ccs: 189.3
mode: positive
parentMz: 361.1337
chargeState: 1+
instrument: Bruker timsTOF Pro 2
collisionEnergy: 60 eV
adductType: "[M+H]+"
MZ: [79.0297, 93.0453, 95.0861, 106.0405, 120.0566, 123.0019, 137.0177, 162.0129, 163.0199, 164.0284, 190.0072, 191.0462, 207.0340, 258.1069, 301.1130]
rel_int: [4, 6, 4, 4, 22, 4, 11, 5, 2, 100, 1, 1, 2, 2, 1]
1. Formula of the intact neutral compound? C17H20N4O3S
2. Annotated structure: COC(=O)C1(NC(=O)c2cnc(-c3ncccn3)s2)CCCCCC1
3. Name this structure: methyl 1-[2-(pyrimidin-2-yl)-1,3-thiazole-5-amido]cycloheptane-1-carboxylate
